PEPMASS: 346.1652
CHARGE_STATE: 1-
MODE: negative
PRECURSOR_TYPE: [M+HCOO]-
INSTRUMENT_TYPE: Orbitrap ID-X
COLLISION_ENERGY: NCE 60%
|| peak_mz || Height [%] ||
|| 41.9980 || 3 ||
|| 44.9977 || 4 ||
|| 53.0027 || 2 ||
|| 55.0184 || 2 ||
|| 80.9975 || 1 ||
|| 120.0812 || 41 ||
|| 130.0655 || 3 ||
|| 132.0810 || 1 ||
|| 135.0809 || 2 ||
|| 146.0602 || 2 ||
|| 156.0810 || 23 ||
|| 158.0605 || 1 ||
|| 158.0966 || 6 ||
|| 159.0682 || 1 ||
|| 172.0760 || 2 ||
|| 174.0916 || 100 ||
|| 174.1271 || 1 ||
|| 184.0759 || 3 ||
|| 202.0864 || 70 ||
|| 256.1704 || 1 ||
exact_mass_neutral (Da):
301.1678
Precursor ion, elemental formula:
C19H24NO5-
Exercise: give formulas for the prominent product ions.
202.0864 C12H12NO2-; 184.0759 C12H10NO-; 174.0916 C11H12NO-; 158.0966 C11H12N-; 156.0810 C11H10N-; 120.0812 C8H10N-; 44.9977 CHO2-
What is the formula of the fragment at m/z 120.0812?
C8H10N-
Neutral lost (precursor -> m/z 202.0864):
C7H12O3
Any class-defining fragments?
41.9980 = cyanate
Elemental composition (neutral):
C18H23NO3
What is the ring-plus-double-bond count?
8
Functional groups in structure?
lactone; amide; benzene ring
Resolved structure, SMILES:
Cc1ccc(C)c(NC(=O)C2CC(=O)OC23CCCCC3)c1
